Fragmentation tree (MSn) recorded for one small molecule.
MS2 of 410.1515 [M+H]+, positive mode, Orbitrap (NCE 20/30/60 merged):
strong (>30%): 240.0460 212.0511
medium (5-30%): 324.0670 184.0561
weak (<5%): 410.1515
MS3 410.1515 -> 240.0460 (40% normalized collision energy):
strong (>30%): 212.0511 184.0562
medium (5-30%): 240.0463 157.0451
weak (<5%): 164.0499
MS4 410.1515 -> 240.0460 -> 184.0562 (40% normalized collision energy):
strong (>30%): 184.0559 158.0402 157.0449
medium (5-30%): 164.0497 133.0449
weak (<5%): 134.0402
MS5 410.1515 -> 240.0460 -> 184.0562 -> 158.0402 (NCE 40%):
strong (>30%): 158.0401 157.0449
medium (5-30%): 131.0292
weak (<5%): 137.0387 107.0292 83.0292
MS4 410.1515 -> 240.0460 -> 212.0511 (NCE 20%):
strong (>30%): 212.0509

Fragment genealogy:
C22H21FN3O4+ -(C8H14N2O2)-> C14H7FNO2+ -(C2O2)-> C12H7FN+ -(C2H2)-> C10H5FN+
C22H21FN3O4+ -(C8H14N2O2)-> C14H7FNO2+ -(CO)-> C13H7FNO+
{"formula": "C22H20FN3O4", "smiles": "O=C(c1ccc(-c2nc3ccc(F)cc3o2)cc1)N1CCN(C(=O)C2(O)CC2)CC1"}
